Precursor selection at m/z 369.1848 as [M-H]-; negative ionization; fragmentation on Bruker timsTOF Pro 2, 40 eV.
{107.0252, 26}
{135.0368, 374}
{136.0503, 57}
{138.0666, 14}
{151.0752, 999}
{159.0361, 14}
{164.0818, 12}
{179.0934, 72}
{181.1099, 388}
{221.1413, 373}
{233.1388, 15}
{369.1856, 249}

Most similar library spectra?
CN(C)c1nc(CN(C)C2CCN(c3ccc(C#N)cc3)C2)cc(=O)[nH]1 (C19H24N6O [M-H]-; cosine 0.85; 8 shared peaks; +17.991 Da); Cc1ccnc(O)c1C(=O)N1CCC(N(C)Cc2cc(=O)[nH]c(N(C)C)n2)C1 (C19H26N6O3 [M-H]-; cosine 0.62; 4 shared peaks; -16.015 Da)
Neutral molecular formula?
C19H23FN6O
Contained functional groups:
tertiary amine, aniline nitrogen, nitrile, benzene ring, pyrrolidine, pyrimidine, aryl fluoride
What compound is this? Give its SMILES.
CN(C)c1nc(CN(C)C2CCN(c3cccc(F)c3C#N)C2)cc(=O)[nH]1
